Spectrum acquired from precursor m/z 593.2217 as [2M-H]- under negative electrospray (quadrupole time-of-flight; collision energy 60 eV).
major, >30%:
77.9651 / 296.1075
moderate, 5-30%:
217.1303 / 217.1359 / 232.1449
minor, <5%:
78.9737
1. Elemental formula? C13H19N3O3S
2. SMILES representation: CC(C)(C)C(=O)Nc1ccc2c(c1)N(S(N)(=O)=O)CC2
3. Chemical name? 2,2-dimethyl-N-(1-sulfamoyl-2,3-dihydro-1H-indol-6-yl)propanamide
